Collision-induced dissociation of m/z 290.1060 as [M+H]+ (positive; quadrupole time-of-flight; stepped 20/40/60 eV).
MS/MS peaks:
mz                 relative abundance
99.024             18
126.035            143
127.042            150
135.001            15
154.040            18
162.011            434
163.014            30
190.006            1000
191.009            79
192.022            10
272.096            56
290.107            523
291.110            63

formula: C15H16ClN3O
rdbe: 9
smiles: NCC1CCN(C(=O)c2ccc(Cl)c3cccnc23)C1
